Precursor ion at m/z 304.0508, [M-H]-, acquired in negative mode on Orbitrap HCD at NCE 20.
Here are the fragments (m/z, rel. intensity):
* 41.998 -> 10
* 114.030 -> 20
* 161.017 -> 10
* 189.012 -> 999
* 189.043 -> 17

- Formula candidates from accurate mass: C12H11N5O3S (-0.6 ppm), C9H15ClF3N3OS (+1.4 ppm), C7H18Cl2N5O2P (+1.8 ppm), C8H14ClF2N3O5 (-3.0 ppm), C6H14Cl2FN7O2 (+3.5 ppm); 30 CHNOPSFCl formulas within 5 ppm
- Empirical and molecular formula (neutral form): C12H11N5O3S
- Substructures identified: amide; methoxy; thioether; benzene ring; imidazole
- In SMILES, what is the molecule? COc1nonc1NC(=O)CSc1nc2ccccc2[nH]1
- Compound: 2-(1H-benzimidazol-2-ylsulfanyl)-N-(4-methoxy-1,2,5-oxadiazol-3-yl)acetamide
